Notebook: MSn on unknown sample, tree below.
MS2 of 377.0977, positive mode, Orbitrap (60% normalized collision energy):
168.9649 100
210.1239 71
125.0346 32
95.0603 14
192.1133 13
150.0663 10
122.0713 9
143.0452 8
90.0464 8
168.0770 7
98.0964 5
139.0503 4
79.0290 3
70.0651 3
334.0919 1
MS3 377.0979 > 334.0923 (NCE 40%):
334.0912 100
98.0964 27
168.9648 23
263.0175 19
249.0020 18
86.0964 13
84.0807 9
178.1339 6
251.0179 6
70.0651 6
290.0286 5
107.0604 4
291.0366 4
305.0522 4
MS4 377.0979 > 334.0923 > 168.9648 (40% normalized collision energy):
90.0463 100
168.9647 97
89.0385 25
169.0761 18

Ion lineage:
C17H22BrN4O+ -(CHNO)-> C16H21BrN3+ -(C9H15N3)-> C7H6Br+
Adduct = [M+H]+
Formula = C17H21BrN4O
Smiles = CCCN1CCn2cc(C(=O)NCc3ccc(Br)cc3)nc2C1
Name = N-[(4-BROMOPHENYL)METHYL]-7-PROPYL-5H,6H,7H,8H-IMIDAZO[1,2-A]PYRAZINE-2-CARBOXAMIDE
